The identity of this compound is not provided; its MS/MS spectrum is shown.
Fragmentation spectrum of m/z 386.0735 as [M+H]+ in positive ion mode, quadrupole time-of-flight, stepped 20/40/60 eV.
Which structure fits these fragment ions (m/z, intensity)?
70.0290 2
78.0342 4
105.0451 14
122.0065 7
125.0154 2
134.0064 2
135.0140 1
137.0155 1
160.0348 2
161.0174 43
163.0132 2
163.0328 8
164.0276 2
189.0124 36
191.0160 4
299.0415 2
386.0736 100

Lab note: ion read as [M+H]+, so M = 386.0735 - 1.0073 = 385.0662 Da.
Elemental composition C19H16ClN3O2S (+2.7 ppm, RDBE 13), picked from 175 formulas within 10 ppm.
Here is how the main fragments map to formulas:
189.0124 C9H5N2OS+, loss of C10H12ClNO
163.0328 C8H7N2S+, loss of C11H10ClNO2
161.0174 C8H5N2S+, loss of C11H12ClNO2
78.0342 C5H4N+, loss of C14H13ClN2O2S
Candidate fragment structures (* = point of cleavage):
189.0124 *C(=O)c1cnc(-c2ccccn2)s1
163.0328 *c1cnc(-c2ccccn2)s1
161.0174 *c1cnc(-c2ccccn2)s1
78.0342 *c1ccccn1
We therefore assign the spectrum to O=C(c1cnc(-c2ccccn2)s1)N1CCOC(c2ccccc2Cl)C1, a compound of formula C19H16ClN3O2S.
